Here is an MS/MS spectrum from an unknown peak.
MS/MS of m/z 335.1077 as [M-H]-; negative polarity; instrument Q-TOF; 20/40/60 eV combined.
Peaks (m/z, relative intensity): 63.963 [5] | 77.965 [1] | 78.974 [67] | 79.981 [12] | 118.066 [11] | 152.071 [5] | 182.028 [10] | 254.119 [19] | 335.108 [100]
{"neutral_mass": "336.1144", "precursor_ion": "C16H19N2O4S-", "fragments": "254.119 C16H16NO2-, 182.028 C8H8NO2S-, 152.071 C8H10NO2-, 118.066 C8H8N-, 79.981 H2NO2S-, 78.974 HNO2S-, 63.963 O2S-", "formula": "C16H20N2O4S", "rdbe": "8", "groups": "amide; sulfonamide; benzene ring; furan", "smiles": "C(=O)(NCc1ccc(CS(N)(=O)=O)cc1)c1c(C)oc(C)c1C"}
